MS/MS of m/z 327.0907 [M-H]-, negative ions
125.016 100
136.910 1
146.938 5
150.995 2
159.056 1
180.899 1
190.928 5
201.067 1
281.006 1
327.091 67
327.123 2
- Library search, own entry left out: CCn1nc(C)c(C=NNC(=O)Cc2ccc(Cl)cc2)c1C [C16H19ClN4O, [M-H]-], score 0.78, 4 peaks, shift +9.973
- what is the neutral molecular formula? C18H17ClN2O2
- What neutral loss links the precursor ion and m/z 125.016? C11H10N2O2
- Any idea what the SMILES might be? c1(Cl)ccc(CC(=O)Nc2ccc3c(c2)N(C(C)=O)CC3)cc1
- MS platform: Orbitrap ID-X
- CE: NCE 20
